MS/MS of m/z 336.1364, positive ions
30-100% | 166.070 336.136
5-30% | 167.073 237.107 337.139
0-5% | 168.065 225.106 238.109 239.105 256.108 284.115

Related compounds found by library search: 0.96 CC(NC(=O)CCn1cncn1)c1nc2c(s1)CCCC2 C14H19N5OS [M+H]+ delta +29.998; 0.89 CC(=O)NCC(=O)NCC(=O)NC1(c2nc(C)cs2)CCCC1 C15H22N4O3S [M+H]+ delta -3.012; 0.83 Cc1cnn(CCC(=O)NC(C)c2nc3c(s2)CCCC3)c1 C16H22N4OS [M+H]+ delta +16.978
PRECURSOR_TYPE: [M+H]+
Enter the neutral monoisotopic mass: 335.1279
Formula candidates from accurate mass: C14H20F3N3OS (+3.6 ppm), C10H20F3N3O6 (-3.9 ppm), C11H19ClFN7O2 (+5.5 ppm); 59 CHNOPSFCl formulas within 10 ppm
MolecularFormula: C14H20F3N3OS
Which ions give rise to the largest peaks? 237.107 C12H17N2OS+
Compound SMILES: CC(NC(=O)CCNCC(F)(F)F)c1nc2c(s1)CCCC2
MS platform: Bruker timsTOF Pro 2
Which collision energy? 20 eV
Collision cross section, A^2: 171.0
